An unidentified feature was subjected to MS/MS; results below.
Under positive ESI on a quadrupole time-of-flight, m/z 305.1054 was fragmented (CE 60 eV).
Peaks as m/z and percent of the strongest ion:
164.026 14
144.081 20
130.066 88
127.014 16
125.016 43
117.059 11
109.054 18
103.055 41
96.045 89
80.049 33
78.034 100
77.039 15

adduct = [M+H]+
formula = C16H17ClN2O2
smiles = O=c1cc(CN2CCOC(c3ccc(Cl)cc3)C2)cc[nH]1
